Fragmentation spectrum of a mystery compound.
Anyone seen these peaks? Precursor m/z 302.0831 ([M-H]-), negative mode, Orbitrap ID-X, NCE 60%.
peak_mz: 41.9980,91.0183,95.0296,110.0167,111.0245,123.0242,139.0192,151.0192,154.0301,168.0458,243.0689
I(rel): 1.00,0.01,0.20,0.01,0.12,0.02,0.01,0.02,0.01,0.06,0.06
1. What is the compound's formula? C16H14FNO4
2. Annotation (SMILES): COc1ccc(F)cc1C(=O)NCc1ccc(C(=O)O)cc1
